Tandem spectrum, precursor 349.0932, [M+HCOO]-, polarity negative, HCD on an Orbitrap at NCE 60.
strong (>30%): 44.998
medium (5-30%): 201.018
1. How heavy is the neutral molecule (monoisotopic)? 304.0947
2. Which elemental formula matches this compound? C16H16O6
3. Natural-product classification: Shikimates and Phenylpropanoids; Coumarins
4. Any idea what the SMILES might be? c1cc2c(OCC(O)C(C)(C)O)c3ccc(=O)oc3cc2o1
5. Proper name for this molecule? Oxypeucedanin
6. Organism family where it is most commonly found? Apiaceae
